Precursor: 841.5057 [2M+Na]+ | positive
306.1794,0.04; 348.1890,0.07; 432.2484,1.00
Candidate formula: C21H35N3O5. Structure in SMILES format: CN(C)C(=O)C1CN(C(=O)CC2(O)CCCC2)CCN1C(=O)CC1(O)CCCC1. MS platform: Bruker timsTOF Pro 2. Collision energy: 60 eV. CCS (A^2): 281.9.
